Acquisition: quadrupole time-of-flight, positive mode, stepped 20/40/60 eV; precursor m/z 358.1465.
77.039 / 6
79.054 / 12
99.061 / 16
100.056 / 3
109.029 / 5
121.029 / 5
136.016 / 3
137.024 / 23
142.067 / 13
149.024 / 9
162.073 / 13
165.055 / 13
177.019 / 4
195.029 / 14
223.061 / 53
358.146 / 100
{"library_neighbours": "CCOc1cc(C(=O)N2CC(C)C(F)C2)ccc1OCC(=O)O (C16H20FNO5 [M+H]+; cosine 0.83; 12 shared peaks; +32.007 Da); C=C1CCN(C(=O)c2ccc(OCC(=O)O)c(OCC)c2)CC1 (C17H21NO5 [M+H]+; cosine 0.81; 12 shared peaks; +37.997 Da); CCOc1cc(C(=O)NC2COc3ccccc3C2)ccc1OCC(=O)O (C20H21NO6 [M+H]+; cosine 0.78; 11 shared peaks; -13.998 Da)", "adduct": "[M+H]+", "candidate_formulas": "C17H21F2NO5 (+1.2 ppm), C13H29ClN3O2PS (-4.0 ppm), C11H24ClN5O6 (-6.4 ppm), C10H21F6N5S (-8.3 ppm), C10H22Cl2FN9 (+9.2 ppm); 68 CHNOPSFCl formulas within 10 ppm", "formula": "C17H21F2NO5", "name": "2-[4-(4,4-difluoroazepane-1-carbonyl)-2-ethoxyphenoxy]acetic acid", "smiles": "O=C(O)COc1ccc(C(=O)N2CCCC(F)(F)CC2)cc1OCC"}
